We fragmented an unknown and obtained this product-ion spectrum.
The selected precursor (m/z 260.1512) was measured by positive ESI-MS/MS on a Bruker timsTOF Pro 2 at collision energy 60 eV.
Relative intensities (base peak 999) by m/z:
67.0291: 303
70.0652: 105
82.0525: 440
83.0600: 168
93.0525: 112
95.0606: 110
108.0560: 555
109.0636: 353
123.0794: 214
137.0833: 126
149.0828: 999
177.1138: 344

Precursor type [M+H]+; M(neutral) = 260.1512 - 1.0073 = 259.1439 Da.
8 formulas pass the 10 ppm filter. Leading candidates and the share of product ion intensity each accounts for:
C10H18FN5O2 -2.0 ppm, 54%
C13H17N5O +2.4 ppm, 89%
C11H22N3O2P -4.0 ppm, 54%
C13H17N5O (+2.4 ppm, RDBE 8) gives the best fit to the product ions.
Candidate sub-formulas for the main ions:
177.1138 C9H13N4+, loss of C4H5NO
149.0828 C7H9N4+, loss of C6H9NO
137.0833 C6H9N4+, loss of C7H9NO
123.0794 C8H11O+, loss of C5H7N5
109.0636 C7H9O+, loss of C6H9N5
108.0560 C5H6N3+, loss of C8H12N2O
95.0606 C5H7N2+, loss of C8H11N3O
83.0600 C4H7N2+, loss of C9H11N3O
82.0525 C4H6N2+, loss of C9H12N3O
Observed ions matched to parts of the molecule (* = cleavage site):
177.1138 *C1CCCN1c1cc(C)nc(N)n1
149.0828 *CCN(*)c1cc(C)nc(N)n1
137.0833 *CN(*)c1cc(C)nc(N)n1
108.0560 *c1cc(C)nc(N)n1
Correct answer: c1c(C2CCCN2c2cc(C)nc(N)n2)noc1C with formula C13H17N5O
